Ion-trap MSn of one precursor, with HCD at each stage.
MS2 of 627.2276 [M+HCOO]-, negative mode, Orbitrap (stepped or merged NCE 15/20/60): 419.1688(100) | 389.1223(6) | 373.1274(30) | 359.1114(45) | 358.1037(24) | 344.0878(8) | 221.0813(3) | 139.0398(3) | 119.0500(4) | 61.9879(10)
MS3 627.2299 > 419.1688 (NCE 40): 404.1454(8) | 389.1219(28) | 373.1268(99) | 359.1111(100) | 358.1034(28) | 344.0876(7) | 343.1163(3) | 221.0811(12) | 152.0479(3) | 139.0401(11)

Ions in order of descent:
C29H39O15- -(C7H12O7)-> C22H27O8-
Deduce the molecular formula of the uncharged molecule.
C28H38O13
Inferred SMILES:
OC1C(O)C(CO)OC(Oc2c(OC)cc3c(c2OC)CC(CO)C(CO)C3c2cc(OC)c(O)c(OC)c2)C1O
